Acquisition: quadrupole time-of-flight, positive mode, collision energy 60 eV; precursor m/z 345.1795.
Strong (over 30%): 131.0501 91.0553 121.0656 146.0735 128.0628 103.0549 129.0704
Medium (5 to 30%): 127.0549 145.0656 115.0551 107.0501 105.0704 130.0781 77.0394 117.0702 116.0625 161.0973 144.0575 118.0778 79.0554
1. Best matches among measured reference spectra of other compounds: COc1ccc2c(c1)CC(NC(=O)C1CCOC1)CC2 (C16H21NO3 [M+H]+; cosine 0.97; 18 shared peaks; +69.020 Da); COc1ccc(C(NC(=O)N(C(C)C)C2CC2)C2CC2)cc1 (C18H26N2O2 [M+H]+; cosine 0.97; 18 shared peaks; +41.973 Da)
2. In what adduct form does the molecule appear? [M+H]+
3. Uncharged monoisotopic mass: 344.1712
4. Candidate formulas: C14H24F4N2O3 (-0.2 ppm), C13H25N6O3P (-1.0 ppm), C17H23F3N2O2 (+3.1 ppm), C12H21F5N6 (-7.4 ppm), C15H31F2O2PS (-8.2 ppm); 49 CHNOPSFCl formulas within 10 ppm
5. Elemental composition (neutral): C17H23F3N2O2
6. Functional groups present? amide; methoxy; tertiary amine; benzene ring; trifluoromethyl
7. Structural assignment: COc1cccc(C2CC(N(C)CC(=O)N(C)CC(F)(F)F)C2)c1
